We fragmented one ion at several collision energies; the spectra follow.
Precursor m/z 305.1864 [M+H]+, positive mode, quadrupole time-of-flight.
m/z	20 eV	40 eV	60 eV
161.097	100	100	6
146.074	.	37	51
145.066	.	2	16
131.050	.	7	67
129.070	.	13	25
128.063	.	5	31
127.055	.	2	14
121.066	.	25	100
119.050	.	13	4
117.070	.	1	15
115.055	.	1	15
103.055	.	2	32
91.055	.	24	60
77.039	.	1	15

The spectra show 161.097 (C11H13O+) as the strongest signal at low energy, with 121.066 (C8H9O+) taking its place at high energy.
- Annotated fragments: 161.097 C11H13O+, 146.074 C10H10O+, 145.066 C10H9O+, 131.050 C9H7O+, 129.070 C10H9+, 128.063 C10H8+, 127.055 C10H7+, 121.066 C8H9O+
- Formula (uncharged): C17H24N2O3
- Inferred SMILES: COc1ccc(C(NC(=O)NC2(CO)CCC2)C2CC2)cc1
